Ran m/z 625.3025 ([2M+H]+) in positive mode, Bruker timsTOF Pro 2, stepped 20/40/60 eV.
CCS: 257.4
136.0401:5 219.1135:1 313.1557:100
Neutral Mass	312.1474
Formula	C18H20N2O3
Groups	amide; phenol; benzene ring; pyridine; piperidine
Name	4-[4-(4-hydroxyphenyl)piperidine-1-carbonyl]-6-methylpyridin-2-ol
Smiles	Cc1cc(C(=O)N2CCC(c3ccc(O)cc3)CC2)cc(O)n1
